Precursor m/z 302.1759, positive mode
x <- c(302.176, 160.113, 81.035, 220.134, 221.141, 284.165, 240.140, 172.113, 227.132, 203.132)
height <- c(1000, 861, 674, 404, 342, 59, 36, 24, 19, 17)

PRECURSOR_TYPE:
[M+H]+
Composition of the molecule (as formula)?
C18H23NO3
Suggested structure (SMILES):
OC(COCc1ccco1)CN1CCCCc2ccccc21
Which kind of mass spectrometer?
Bruker timsTOF Pro 2
CE:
20 eV
Collision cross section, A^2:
169.1
